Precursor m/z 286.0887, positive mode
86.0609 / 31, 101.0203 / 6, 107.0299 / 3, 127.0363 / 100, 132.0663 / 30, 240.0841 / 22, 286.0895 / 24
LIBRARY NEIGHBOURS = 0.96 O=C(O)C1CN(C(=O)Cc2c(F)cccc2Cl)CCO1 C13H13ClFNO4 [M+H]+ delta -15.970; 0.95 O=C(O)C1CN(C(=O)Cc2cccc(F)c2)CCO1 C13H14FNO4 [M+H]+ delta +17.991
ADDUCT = [M+H]+
NEUTRAL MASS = 285.0813
CANDIDATE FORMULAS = C13H13F2NO4 (+0.6 ppm), C9H18ClFN3O2P (+1.8 ppm), C7H16ClN5O5 (-9.0 ppm); 33 CHNOPSFCl formulas within 10 ppm
FORMULA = C13H13F2NO4
PRECURSOR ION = C13H14F2NO4+
SMILES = O=C(O)C1CN(C(=O)Cc2c(F)cccc2F)CCO1
INSTRUMENT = Bruker timsTOF Pro 2
COLLISION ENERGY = stepped 20/40/60 eV
CCS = 154.8
